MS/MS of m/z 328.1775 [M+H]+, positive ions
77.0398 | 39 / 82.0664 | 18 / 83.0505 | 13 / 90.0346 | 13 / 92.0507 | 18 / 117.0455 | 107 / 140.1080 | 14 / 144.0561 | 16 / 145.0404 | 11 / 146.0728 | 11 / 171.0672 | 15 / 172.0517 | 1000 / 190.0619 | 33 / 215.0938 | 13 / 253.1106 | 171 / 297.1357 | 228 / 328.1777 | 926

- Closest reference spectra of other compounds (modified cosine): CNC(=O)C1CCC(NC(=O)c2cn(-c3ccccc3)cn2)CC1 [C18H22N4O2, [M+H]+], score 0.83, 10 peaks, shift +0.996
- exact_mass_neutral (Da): 327.1695
- Predicted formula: C17H21N5O2
- Key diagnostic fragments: 77.0398 = phenyl
- Structural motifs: amide; benzene ring; piperidine
- Deduced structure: CNC(=O)CC1CCN(C(=O)c2ncn(-c3ccccc3)n2)CC1
- Known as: N-methyl-2-[1-(1-phenyl-1H-1,2,4-triazole-3-carbonyl)piperidin-4-yl]acetamide
- Instrument: Bruker timsTOF Pro 2
- CE: 20/40/60 eV combined
- CCS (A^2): 182.3
